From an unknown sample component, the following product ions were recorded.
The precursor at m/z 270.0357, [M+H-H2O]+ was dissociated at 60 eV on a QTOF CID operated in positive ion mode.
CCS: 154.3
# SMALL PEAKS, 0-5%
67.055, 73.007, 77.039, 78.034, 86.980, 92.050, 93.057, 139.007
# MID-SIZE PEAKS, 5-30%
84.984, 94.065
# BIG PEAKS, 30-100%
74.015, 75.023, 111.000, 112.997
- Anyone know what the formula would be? C12H14ClNO3S
- Best-matching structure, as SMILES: Clc1cccc(S(=O)(=O)N2CC(O)C3(CC3)C2)c1
